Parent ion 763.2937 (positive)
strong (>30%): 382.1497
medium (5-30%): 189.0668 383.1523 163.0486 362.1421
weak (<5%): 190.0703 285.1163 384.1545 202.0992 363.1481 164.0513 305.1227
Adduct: [2M+H]+
Neutral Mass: 381.1413
Formula: C17H18F3N5O2
Precursor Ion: C34H37F6N10O4+
Fragments: 362.1421 C17H18F2N5O2+
Smiles: n1(CC)c(=O)[nH]c2cc(C(=O)N(C)Cc3cn(C)nc3C(F)(F)F)ccc21
Instrument: Bruker timsTOF Pro 2
Collision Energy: 20/40/60 eV combined
Ccs: 215.0
